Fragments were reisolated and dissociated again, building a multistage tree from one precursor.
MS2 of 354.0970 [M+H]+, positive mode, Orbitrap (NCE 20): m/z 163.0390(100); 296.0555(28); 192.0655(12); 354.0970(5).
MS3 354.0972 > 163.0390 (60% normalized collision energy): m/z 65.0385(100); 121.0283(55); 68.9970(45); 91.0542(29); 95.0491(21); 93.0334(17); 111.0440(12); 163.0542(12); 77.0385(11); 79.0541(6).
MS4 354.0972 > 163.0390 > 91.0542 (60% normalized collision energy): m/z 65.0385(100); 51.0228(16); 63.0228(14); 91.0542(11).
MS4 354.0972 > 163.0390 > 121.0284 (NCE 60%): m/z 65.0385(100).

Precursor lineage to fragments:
C19H16NO6+ -(C10H9NO3)-> C9H7O3+ -(C2H2O)-> C7H5O2+
FORMULA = C19H15NO6
CLASS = Coumarins and derivatives / Hydroxycoumarins
NAME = Acenocoumarol
SMILES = c1(=O)oc2ccccc2c(O)c1C(CC(C)=O)c1ccc([N+](=O)[O-])cc1
